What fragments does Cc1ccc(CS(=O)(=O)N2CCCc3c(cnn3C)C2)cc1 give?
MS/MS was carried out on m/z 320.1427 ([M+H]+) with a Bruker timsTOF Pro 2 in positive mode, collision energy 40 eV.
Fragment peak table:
79.0553 -> 5
93.0584 -> 8
94.0665 -> 6
95.0615 -> 5
96.0815 -> 6
103.0551 -> 5
105.0708 -> 100
107.0613 -> 7
108.0685 -> 5
109.0772 -> 23
119.0614 -> 13
121.0771 -> 22
122.0759 -> 46
123.0925 -> 46
133.0771 -> 14
135.0927 -> 15
136.0876 -> 70
150.1036 -> 95
152.1186 -> 21
320.1434 -> 4
Collision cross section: 176.5
